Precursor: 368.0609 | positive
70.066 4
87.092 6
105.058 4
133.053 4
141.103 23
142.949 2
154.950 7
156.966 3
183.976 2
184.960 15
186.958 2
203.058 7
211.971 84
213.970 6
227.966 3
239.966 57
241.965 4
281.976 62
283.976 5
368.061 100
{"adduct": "[M+H]+", "formula": "C15H18BrN3O3", "precursor_ion": "C15H19BrN3O3+", "smiles": "NC1CCN(C(=O)CCN2C(=O)COc3cc(Br)ccc32)C1", "instrument": "Bruker timsTOF Pro 2", "collision_energy": "stepped 20/40/60 eV", "ccs": "178.9"}
